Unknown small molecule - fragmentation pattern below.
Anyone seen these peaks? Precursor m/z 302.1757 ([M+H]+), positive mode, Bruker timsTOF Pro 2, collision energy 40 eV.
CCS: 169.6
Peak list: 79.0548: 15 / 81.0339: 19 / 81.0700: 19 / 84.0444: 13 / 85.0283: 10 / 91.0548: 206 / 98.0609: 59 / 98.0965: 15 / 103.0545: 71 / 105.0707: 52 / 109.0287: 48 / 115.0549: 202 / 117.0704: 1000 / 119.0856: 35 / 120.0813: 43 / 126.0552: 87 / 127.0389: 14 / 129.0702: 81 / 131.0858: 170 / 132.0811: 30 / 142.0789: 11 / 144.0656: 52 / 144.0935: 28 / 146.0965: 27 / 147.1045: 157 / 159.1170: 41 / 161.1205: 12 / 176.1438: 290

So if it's [M+H]+, the molecule itself is 302.1757 - 1.0073 = 301.1684 Da.
Mass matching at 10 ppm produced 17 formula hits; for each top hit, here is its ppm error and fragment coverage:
C18H23NO3 +2.1 ppm, 100%
C12H24N5O2P +5.5 ppm, 90%
C16H20FN5 -6.1 ppm, 89%
C11H20FN7O2 +7.2 ppm, 88%
Fragment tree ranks C18H23NO3 first (+2.1 ppm, RDBE 8).
Observed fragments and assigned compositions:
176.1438 C12H18N+, loss of C6H6O3
147.1045 C10H13N+, loss of C8H11O3
131.0858 C10H11+, loss of C8H13NO3
129.0702 C10H9+, loss of C8H15NO3
126.0552 C6H8NO2+, loss of C12H16O
117.0704 C9H9+, loss of C9H15NO3
105.0707 C8H9+, loss of C10H15NO3
103.0545 C8H7+, loss of C10H17NO3
98.0609 C5H8NO+, loss of C13H16O2
Which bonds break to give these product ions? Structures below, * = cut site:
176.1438 *NC1(C(C)(C)c2ccccc2)CC1
117.0704 *C(C)(C)c1ccccc1
98.0609 *CC(=O)NC1(*)CC1
Solution: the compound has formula C18H23NO3 and SMILES O1CC(CC(=O)NC2(C(C)(C)c3ccccc3)CC2)CC1=O.
